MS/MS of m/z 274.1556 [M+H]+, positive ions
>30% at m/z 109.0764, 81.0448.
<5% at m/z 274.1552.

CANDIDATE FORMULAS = C10H22F3N3S (-1.2 ppm), C15H19N3O2 (+2.2 ppm), C10H20ClN7 (+5.3 ppm); 12 CHNOPSFCl formulas within 10 ppm
FORMULA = C15H19N3O2
PRECURSOR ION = C15H20N3O2+
FRAGMENTS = 109.0764 C6H9N2+; 81.0448 C4H5N2+
SMILES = CCn1cc(CN(C)Cc2ccccc2C(=O)O)cn1
INSTRUMENT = Bruker timsTOF Pro 2
COLLISION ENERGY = 20/40/60 eV combined
CCS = 162.1
